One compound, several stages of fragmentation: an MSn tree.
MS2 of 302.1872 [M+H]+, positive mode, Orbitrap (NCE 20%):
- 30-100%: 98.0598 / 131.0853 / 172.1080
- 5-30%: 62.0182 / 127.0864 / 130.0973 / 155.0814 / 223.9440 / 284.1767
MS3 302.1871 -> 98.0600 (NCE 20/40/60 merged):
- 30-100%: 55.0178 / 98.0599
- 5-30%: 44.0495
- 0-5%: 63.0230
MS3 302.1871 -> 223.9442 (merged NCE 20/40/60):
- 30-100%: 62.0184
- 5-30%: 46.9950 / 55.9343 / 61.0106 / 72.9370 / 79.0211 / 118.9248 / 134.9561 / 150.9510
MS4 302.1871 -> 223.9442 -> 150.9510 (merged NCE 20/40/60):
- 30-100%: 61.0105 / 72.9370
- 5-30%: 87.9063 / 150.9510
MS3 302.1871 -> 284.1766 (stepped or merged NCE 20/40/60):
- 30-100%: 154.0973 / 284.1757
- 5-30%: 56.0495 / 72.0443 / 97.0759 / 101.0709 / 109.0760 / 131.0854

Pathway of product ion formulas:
C17H24N3O2+ -(C12H16N2O)-> C5H8NO+
C17H24N3O2+ -(H2O)-> C17H22N3O+
Question: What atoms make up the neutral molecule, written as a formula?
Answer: C17H23N3O2
Question: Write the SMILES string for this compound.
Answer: O=C1CCN(CC(=O)NC2CCCc3ccccc32)CCN1
